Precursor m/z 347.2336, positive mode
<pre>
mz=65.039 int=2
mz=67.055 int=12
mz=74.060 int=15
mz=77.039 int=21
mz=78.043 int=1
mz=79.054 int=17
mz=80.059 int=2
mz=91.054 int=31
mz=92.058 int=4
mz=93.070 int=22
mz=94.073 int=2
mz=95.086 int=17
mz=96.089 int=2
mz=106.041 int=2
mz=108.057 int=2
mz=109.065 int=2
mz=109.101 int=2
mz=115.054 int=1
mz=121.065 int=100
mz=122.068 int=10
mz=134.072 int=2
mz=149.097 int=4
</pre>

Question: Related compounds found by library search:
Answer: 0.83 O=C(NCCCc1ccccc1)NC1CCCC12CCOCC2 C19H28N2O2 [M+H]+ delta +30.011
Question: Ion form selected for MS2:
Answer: [M+H]+
Question: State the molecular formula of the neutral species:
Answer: C20H30N2O3
Question: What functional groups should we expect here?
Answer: methoxy; urea; benzene ring
Question: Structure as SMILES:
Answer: COc1cccc(CC(C)NC(=O)NC2CCOC3(CCCC3)C2)c1
Question: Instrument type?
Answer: Bruker timsTOF Pro 2
Question: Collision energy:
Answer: 60 eV
Question: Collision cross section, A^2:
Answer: 179.8
